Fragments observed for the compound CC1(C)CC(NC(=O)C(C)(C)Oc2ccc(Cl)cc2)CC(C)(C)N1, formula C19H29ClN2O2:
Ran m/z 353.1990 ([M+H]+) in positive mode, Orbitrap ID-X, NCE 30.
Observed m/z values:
280.1098/100 C15H19ClNO2+
123.1163/84 C9H15+
58.0647/75 C3H8N+
353.1989/57 C19H30ClN2O2+
84.0802/45 C5H10N+
169.0413/22 C9H10ClO+
226.2036/16 C13H26N2O+
336.1725/14 C19H27ClNO2+
209.1768/9 C13H23NO+
214.0626/6 C10H13ClNO2+
140.1428/6 C9H18N+
86.0596/5 C4H8NO+
124.1118/3 C8H14N+
